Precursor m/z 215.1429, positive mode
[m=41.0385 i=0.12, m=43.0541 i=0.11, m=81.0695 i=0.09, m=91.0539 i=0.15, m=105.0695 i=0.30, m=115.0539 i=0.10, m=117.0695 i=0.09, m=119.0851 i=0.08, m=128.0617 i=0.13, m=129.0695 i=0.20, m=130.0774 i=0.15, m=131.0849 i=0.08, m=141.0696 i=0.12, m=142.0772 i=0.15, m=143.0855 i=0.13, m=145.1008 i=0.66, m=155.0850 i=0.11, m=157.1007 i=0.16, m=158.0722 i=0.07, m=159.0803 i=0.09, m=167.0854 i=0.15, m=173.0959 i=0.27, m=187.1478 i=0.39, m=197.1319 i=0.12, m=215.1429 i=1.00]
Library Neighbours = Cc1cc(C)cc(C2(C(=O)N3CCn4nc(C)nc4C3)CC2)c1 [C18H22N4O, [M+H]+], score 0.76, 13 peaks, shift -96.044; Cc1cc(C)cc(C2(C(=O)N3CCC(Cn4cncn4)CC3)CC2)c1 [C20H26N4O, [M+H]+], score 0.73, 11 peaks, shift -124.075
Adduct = [M+H-2H2O]+
Neutral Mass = 250.1569
Formula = C15H22O3
Np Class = Terpenoids / Sesquiterpenoids
Name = Procurcumadiol
Smiles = CC1=CC(=O)C(=C(C)C)CC2(O)C1CCC2(C)O
Reported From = Curcuma phaeocaulis, Curcuma longa
Instrument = Orbitrap ID-X
Collision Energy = stepped or merged NCE 20/30/60
